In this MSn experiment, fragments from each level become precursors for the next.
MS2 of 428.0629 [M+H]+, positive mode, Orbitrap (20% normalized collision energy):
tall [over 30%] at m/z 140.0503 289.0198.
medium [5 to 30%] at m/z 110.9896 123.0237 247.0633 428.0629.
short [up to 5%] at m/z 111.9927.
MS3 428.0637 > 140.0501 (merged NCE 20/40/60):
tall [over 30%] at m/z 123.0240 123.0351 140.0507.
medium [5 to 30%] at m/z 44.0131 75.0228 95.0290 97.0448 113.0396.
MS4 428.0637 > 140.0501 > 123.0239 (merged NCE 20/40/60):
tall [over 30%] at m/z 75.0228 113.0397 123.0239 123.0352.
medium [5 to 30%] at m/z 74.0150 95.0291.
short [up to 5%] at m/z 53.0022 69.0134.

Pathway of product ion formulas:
C21H16ClFN3O2S+ -(C14H9ClN2OS)-> C7H7FNO+ -(H3N)-> C7H4FO+
Formula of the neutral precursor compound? C21H15ClFN3O2S. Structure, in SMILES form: O=C(Nc1ccc(NC(=S)NC(=O)c2ccccc2F)cc1)c1cccc(Cl)c1.
